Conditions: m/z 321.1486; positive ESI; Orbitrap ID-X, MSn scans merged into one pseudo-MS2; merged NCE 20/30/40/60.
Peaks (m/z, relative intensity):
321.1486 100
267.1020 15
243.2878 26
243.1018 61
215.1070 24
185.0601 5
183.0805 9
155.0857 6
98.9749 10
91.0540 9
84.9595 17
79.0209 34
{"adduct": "[M+H-2H2O]+", "formula": "C21H24O5", "smiles": "COc1cc(CCc2ccccc2)c(C(=O)O)c2c1CC(C(C)(C)O)O2"}
